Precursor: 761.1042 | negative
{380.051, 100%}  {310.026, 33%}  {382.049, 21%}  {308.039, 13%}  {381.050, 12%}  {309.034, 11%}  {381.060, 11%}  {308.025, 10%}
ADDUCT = [2M-H]-
NEUTRAL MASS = 381.0576
FORMULA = C17H20BrNO4
FRAGMENTS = 310.026 C17H13BrN-
SMILES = O=C(O)CCN(Cc1cccc(Br)c1)C(=O)C1CC2CCC1O2
INSTRUMENT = Bruker timsTOF Pro 2
COLLISION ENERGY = 20/40/60 eV combined
CCS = 275.4
